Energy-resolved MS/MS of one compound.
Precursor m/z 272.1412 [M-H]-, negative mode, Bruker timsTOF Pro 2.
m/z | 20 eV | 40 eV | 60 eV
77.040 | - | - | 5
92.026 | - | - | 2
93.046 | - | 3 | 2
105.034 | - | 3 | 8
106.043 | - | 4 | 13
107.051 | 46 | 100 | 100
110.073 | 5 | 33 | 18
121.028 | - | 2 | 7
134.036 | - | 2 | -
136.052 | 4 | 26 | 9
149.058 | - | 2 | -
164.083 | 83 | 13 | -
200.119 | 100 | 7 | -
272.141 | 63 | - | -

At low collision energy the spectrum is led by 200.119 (C12H14N3-); at high energy, 107.051 (C7H7O-) takes over.
Fragments	200.119 C12H14N3-, 164.083 C8H10N3O-, 136.052 C6H6N3O-, 110.073 C5H8N3-, 107.051 C7H7O-, 106.043 C5H4N3-
Formula	C15H19N3O2
Smiles	CCc1c[nH]nc1NC(=O)C(C)Oc1ccc(C)cc1
